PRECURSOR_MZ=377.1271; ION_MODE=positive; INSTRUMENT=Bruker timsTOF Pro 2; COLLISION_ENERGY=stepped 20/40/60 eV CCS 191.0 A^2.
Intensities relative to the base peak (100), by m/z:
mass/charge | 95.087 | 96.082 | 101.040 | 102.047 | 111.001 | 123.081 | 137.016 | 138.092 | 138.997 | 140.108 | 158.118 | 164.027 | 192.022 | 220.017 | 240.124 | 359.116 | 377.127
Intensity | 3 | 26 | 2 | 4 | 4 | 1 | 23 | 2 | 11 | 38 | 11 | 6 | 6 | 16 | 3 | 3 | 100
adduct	[M+H]+
formula	C19H21ClN2O4
smiles	O=C(O)CCC1CCCN(C(=O)Cc2coc(-c3ccc(Cl)cc3)n2)C1
